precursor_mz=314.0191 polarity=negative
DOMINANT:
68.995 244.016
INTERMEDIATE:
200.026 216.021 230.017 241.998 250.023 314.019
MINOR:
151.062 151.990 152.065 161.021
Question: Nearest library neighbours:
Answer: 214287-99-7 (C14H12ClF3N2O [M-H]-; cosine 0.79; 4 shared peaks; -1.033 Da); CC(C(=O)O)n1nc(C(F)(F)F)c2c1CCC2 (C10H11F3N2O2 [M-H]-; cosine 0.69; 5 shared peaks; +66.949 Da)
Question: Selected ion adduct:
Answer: [M-H]-
Question: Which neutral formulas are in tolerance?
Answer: C10H10FN5O2S2 (+1.2 ppm), C14H9ClF3NO2 (-3.2 ppm), C14H15Cl2NOS (+3.9 ppm), C7H14ClF3NO5P (+4.3 ppm); 43 CHNOPSFCl formulas within 5 ppm
Question: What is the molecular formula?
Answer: C14H9ClF3NO2
Question: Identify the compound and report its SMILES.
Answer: O=C1Nc2ccc(Cl)cc2C(C#CC2CC2)(C(F)(F)F)O1
Question: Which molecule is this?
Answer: efavirenz
Question: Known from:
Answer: Stachybotrys chartarum
Question: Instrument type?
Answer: Orbitrap ID-X
Question: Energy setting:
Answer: NCE 30
